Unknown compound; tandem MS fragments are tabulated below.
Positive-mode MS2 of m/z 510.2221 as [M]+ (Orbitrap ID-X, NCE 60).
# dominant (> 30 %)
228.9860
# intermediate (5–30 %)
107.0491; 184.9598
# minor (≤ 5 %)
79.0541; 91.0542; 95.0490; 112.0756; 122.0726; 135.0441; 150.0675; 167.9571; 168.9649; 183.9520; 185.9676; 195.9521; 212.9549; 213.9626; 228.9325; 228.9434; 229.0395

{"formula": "C26H41BrNO4+", "name": "Pinaverium", "smiles": "CC1(C)C2CCC(CCOCC[N+]3(Cc4cc(OC)c(OC)cc4Br)CCOCC3)C1C2"}
